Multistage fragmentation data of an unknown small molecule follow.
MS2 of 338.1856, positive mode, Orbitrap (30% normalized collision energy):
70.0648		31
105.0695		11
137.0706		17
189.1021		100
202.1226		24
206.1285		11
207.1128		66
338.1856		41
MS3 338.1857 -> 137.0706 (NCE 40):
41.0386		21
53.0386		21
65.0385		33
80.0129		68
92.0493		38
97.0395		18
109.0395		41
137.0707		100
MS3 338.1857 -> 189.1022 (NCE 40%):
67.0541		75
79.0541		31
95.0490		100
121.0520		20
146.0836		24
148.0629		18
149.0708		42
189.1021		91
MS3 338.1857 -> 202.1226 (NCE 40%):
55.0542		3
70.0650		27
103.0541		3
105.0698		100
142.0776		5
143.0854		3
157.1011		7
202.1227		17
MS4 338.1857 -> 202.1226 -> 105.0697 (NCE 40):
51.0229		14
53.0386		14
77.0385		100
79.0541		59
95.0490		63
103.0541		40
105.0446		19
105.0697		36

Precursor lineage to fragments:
C20H24N3O2+ -(C13H15NO)-> C7H9N2O+
C20H24N3O2+ -(C9H11NO)-> C11H13N2O+
C20H24N3O2+ -(C7H8N2O)-> C13H16NO+ -(C5H7NO)-> C8H9+
1. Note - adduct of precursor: [M+H]+
2. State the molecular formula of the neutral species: C20H23N3O2
3. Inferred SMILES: Cc1ccccc1CC(=O)N1CC(Cn2nc(C3CC3)ccc2=O)C1
